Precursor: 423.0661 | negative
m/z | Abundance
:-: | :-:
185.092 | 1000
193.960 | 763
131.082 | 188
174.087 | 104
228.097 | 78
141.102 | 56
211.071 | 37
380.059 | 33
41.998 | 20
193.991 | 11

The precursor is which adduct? [M-H]-
What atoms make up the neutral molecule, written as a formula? C17H21BrN4O4
Note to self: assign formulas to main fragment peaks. 193.960 C8H5BrN-; 185.092 C8H13N2O3-; 131.082 C5H11N2O2-
Name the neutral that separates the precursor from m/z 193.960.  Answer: C9H15N3O4
What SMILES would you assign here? NC(=O)NCCCC(NC(=O)CCn1ccc2c(Br)cccc21)C(=O)O
Molecule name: EiM08-12025
Instrument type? Orbitrap ID-X
Which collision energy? NCE 30
